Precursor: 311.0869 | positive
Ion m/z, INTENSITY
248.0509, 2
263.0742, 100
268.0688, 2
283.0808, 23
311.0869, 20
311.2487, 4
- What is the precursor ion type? [M+H]+
- MONOISOTOPIC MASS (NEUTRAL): 310.0790
- MolecularFormula: C12H9F3N6O
- Inferred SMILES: C(F)(F)(F)c1[nH]ncc1-c1nnnn1-c1ccc(OC)cc1
- MS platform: Orbitrap ID-X
- Energy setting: NCE 15%
